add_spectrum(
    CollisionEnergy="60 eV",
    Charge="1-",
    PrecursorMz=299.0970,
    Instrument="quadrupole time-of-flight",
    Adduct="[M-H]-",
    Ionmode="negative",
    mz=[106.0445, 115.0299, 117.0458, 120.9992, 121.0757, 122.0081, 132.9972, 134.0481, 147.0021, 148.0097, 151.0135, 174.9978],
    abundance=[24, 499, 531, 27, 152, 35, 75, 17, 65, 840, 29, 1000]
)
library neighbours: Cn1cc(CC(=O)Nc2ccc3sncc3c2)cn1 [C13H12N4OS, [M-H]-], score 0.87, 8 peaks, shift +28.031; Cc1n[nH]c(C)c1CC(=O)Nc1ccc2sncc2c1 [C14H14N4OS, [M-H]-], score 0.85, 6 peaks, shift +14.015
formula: C15H16N4OS
smiles: Cc1n[nH]c(C)c1C(C)C(=O)Nc1ccc2sncc2c1
